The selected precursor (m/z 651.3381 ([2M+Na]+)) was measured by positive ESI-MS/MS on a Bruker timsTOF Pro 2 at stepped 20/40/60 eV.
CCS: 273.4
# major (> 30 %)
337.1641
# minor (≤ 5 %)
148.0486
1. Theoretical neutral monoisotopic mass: 314.1743
2. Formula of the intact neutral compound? C17H22N4O2
3. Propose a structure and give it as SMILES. CCOc1ccccc1N1CCN(C(=O)c2cn(C)cn2)CC1
